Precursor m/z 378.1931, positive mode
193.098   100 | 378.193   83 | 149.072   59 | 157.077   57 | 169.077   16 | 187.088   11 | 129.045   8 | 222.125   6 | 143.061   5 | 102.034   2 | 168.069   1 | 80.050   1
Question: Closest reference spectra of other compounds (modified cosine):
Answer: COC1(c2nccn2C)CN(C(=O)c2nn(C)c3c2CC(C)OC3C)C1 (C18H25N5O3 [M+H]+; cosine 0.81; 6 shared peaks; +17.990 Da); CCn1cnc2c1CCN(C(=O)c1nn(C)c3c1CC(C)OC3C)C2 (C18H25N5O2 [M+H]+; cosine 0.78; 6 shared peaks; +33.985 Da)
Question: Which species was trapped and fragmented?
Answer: [M+H]+
Question: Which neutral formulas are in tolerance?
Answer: C15H28ClF4N3O (+0.3 ppm), C21H23N5O2 (+1.7 ppm), C21H31NOS2 (+3.0 ppm), C17H29ClFN3O3 (-6.2 ppm), C18H24F5N3 (-8.5 ppm); 61 CHNOPSFCl formulas within 10 ppm
Question: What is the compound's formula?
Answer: C21H23N5O2
Question: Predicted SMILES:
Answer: CC1Cc2c(C(=O)N3CC(c4cnc5ccccc5n4)C3)nn(C)c2C(C)O1
Question: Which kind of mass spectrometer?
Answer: Bruker timsTOF Pro 2
Question: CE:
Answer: 20/40/60 eV combined
Question: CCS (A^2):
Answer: 196.4
